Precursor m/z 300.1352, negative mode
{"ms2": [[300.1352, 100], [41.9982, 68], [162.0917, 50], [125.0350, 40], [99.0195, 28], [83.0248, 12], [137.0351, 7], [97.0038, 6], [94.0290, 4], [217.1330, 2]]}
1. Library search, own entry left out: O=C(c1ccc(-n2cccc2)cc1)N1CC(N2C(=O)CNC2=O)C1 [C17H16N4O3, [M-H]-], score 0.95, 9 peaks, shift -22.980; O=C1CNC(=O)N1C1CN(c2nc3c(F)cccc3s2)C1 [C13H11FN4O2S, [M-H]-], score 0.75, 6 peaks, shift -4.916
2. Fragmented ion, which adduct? [M-H]-
3. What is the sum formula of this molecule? C16H19N3O3
4. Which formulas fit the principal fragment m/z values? 162.0917 C10H12NO-; 125.0350 C5H5N2O2-; 41.9982 CNO-
5. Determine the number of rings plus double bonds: 9
6. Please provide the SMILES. CCCc1ccc(C(=O)N2CC(N3C(=O)CNC3=O)C2)cc1
7. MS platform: Orbitrap ID-X
8. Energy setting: merged NCE 20/30/60
